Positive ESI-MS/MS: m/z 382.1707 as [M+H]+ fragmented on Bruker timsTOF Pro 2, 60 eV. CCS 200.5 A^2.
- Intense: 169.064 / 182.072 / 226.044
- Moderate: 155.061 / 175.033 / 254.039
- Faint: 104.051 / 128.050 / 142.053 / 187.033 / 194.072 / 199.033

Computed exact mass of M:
381.1623
Elemental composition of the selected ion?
C20H24N5OS+
For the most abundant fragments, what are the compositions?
254.039 C13H8N3OS+, 226.044 C12H8N3S+, 175.033 C9H7N2S+
The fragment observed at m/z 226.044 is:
C12H8N3S+
What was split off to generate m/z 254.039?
C7H16N2
What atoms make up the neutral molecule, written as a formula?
C20H23N5OS
Count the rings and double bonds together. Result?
12
What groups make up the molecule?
amide; primary amine; benzene ring; piperidine; pyrazole; thiazole
Structural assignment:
CC(N)C1CCCN(C(=O)c2csc(-c3cnn(-c4ccccc4)c3)n2)C1
